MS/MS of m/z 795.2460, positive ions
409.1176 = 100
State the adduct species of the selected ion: [2M+Na]+. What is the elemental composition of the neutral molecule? C20H19FN2O5. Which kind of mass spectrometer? Bruker timsTOF Pro 2. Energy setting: 60 eV. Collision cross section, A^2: 278.1.
